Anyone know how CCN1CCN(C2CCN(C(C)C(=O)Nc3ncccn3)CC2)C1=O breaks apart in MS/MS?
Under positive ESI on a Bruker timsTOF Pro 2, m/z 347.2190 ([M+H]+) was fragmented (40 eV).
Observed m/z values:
{98.0976=3%  110.0974=13%  112.1131=2%  113.0717=4%  150.0670=6%  153.1035=12%  167.1186=100%  181.1348=20%  224.1767=40%}
CCS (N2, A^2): 183.3
